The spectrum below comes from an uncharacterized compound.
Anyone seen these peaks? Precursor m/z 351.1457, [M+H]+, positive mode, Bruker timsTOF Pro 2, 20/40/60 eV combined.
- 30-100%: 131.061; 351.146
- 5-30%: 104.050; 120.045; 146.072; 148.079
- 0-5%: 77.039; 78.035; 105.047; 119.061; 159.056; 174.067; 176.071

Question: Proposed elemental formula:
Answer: C19H18N4O3
Question: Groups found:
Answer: amide, lactam, benzene ring, pyridine, imidazole
Question: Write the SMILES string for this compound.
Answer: CC1Oc2ccccc2N(CC(=O)NCc2ccn3ccnc3c2)C1=O
Question: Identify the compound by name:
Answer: N-({imidazo[1,2-a]pyridin-7-yl}methyl)-2-(2-methyl-3-oxo-3,4-dihydro-2H-1,4-benzoxazin-4-yl)acetamide
